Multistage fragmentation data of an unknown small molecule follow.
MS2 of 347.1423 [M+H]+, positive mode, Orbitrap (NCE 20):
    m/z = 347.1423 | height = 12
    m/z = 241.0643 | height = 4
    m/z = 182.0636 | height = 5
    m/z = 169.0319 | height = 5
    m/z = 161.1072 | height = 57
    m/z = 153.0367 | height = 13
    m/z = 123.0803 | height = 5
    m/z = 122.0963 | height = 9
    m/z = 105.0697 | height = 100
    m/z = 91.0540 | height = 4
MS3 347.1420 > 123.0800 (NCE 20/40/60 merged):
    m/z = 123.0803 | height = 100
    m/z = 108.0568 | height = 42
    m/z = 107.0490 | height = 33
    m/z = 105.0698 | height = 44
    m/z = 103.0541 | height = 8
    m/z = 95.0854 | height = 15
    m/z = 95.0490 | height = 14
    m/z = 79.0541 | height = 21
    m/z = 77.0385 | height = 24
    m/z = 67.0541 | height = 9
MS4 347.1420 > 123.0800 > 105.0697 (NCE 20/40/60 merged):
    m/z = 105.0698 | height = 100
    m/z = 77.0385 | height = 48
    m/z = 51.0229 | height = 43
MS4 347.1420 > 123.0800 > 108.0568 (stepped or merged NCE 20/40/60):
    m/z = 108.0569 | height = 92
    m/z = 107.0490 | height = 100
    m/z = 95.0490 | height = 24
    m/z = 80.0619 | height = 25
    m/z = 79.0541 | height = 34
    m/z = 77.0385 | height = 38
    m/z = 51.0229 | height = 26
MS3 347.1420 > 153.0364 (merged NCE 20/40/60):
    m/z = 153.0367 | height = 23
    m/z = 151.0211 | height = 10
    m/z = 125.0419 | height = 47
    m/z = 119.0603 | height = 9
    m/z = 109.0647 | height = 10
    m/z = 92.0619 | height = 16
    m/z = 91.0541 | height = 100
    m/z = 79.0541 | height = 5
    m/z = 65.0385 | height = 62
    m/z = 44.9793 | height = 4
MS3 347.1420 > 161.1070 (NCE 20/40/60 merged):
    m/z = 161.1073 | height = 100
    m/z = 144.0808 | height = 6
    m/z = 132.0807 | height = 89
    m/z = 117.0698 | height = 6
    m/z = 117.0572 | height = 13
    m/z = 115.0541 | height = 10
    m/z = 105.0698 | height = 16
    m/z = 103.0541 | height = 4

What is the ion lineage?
C18H23N2O3S+ -(C10H14N2O2)-> C8H9OS+
C18H23N2O3S+ -(C8H10O3S)-> C10H13N2+
Suggest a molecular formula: C18H22N2O3S. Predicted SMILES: c1cccc(CCNC(=O)CNS(=O)(=O)c2cc(C)ccc2C)c1. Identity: 2-(2,5-dimethylphenylsulfonamido)-N-phenethylacetamide.
